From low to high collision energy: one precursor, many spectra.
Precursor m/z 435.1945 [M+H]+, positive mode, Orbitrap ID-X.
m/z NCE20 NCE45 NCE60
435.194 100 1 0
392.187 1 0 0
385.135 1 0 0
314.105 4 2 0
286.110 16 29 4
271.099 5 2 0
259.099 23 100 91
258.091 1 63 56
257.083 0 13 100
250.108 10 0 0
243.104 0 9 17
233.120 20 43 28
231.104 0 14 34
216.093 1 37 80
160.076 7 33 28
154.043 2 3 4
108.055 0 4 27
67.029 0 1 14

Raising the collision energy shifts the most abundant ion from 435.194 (C23H24FN6O2+) to 257.083 (C13H10FN4O+).
Fragments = 286.110 C14H13FN5O+; 257.083 C13H10FN4O+; 250.108 C14H12N5+; 160.076 C10H10NO+
Formula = C23H23FN6O2
Smiles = CCc1ccc(NC(=O)Cn2nc3cc(C)nc(Nc4ccc(F)c(C)c4)n3c2=O)cc1
